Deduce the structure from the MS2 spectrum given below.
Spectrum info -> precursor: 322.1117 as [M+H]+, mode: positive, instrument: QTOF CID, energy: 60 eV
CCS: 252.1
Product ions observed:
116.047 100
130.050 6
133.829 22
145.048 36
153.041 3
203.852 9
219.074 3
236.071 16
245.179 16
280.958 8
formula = C16H19NO4S
smiles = COc1ccccc1C1CCCN1S(=O)(=O)c1ccc(C)o1
